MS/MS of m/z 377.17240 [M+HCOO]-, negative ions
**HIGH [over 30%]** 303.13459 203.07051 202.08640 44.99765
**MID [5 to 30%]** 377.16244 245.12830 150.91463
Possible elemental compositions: C18H30ClFS (+0.4 ppm), C10H26ClFN6O3 (+0.9 ppm), C9H26FN6O4P (+1.4 ppm), C15H25FN2O5 (-1.7 ppm), C18H24N2O4 (+1.8 ppm); 18 CHNOPSFCl formulas within 5 ppm
What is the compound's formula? C18H24N2O4
Calculated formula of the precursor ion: C19H25N2O6-
Write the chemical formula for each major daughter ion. 303.13459 C16H19N2O4-; 203.07051 C12H11O3-; 202.08640 C12H12NO2-
Inferred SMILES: Cc1c(C)c2ccc(OCC(=O)NCCN(C)C)c(C)c2oc1=O
What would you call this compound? N-[2-(dimethylamino)ethyl]-2-[(3,4,8-trimethyl-2-oxo-2H-chromen-7-yl)oxy]acetamide
Which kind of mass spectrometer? Orbitrap ID-X
Energy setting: NCE 20/30/60 merged
